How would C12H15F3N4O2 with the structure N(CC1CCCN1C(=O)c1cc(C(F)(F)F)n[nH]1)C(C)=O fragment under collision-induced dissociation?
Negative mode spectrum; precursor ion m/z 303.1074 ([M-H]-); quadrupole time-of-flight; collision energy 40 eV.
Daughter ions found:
<5%: 232.0714 [C9H9F3N3O-] 202.0213 160.0113 [C5HF3N3-] 64.0070 [C3N2-] | 5-30%: 303.1075 [C12H14F3N4O2-] 243.0870 [C10H10F3N4-] 162.0044 [C5HF3N2O-] 134.0101 [C4HF3N2-] | >30%: 261.0977 [C10H12F3N4O-] 244.0727 [C10H9F3N3O-] 135.0178 [C4H2F3N2-] 65.0156
CCS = 164.7
